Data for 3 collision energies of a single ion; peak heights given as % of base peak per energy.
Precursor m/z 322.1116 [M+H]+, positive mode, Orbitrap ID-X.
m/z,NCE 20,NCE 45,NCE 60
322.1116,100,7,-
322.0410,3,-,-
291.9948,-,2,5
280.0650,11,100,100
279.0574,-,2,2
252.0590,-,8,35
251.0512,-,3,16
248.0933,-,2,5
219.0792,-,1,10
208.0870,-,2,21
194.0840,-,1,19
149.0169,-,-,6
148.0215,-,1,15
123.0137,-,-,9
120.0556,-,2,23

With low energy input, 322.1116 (C17H16N5S+) is the prominent product ion; with high energy input, 280.0650 (C14H10N5S+) is.
fragments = 280.0650 C14H10N5S+
formula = C17H15N5S
name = 5-(propylthio)-2-pyridin-3-yl[1,2,4]triazolo[1,5-c]quinazoline
smiles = CCCSc1nc2ccccc2c2nc(-c3cccnc3)nn12
